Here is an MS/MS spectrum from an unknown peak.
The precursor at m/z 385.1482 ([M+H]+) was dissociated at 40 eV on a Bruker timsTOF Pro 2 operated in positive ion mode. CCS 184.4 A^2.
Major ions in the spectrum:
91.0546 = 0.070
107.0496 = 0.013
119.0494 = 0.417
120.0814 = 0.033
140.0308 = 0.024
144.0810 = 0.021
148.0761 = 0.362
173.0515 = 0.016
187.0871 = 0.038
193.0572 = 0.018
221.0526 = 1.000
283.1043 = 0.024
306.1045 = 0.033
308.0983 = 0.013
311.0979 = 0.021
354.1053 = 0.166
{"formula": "C20H18F2N4O2", "smiles": "CNC(=O)c1cccc(CNC(=O)c2nn(-c3c(F)cccc3F)cc2C)c1", "name": "1-(2,6-difluorophenyl)-4-methyl-N-{[3-(methylcarbamoyl)phenyl]methyl}-1H-pyrazole-3-carboxamide"}
